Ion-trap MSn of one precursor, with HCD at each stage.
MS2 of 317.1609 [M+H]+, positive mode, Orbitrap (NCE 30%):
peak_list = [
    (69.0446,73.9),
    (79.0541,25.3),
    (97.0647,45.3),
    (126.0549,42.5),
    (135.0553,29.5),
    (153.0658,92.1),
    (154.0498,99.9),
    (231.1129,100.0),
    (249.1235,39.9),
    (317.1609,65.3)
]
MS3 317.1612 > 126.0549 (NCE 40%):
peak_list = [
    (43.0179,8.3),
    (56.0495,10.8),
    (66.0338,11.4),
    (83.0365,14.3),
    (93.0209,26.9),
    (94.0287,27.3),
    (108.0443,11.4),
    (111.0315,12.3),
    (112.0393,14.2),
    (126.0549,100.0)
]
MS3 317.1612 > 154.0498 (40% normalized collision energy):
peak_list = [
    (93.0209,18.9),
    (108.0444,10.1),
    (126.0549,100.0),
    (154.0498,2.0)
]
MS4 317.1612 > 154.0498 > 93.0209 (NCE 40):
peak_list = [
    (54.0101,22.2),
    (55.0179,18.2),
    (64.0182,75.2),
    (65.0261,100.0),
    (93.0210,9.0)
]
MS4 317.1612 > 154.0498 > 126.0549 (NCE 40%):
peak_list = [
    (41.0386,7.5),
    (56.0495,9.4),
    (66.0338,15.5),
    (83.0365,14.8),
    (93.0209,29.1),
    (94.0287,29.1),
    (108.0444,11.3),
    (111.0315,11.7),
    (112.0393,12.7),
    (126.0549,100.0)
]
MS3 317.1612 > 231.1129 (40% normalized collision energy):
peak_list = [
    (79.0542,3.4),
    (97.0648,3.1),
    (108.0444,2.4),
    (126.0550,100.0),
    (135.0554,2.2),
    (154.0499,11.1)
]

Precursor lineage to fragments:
C16H21N4O3+ -(C10H13N3O)-> C6H8NO2+
C16H21N4O3+ -(C3H6N2O)-> C13H15N2O2+
Formula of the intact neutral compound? C16H20N4O3
Top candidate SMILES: COc1cccc(C(=O)NC2CC(Cn3ccnc3)CC2O)n1
